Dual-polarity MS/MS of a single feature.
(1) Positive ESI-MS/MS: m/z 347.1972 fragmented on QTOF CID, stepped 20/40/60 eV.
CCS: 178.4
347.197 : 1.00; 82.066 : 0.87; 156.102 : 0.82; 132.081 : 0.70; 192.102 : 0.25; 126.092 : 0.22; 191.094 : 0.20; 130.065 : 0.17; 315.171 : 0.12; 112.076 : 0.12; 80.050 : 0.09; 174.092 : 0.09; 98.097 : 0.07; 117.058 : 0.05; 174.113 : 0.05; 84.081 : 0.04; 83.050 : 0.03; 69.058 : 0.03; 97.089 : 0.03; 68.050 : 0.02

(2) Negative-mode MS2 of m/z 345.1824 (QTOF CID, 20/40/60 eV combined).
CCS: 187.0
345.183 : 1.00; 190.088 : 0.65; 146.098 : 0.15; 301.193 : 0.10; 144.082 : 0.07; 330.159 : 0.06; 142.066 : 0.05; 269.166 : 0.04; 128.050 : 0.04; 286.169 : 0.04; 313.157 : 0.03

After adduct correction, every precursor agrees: 346.1899 from 347.1972 as [M+H]+, 346.1897 from 345.1824 as [M-H]-.
{"formula": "C19H26N2O4", "fragments": "from the [M-H]- precursor, 330.159 C18H22N2O4-; 301.193 C18H25N2O2-; 190.088 C11H12NO2-; 146.098 C10H12N-; 144.082 C10H10N-", "smiles": "CON1CCC(CC(=O)N2CCC(CC(=O)O)c3ccccc32)CC1"}
